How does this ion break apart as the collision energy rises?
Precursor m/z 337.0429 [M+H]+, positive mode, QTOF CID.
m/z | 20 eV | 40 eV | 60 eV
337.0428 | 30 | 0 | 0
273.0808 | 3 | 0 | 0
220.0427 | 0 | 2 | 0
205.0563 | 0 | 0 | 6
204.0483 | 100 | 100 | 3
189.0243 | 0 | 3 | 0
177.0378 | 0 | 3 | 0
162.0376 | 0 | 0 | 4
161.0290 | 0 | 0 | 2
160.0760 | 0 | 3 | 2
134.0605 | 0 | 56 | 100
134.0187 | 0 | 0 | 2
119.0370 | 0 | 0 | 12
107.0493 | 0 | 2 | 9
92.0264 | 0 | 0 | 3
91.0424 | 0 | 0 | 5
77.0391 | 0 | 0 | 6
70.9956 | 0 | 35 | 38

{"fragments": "204.0483 C11H10NOS+", "formula": "C13H12N4O3S2", "smiles": "COc1cccc(-c2nc(CS(=O)(=O)c3nnc[nH]3)cs2)c1"}
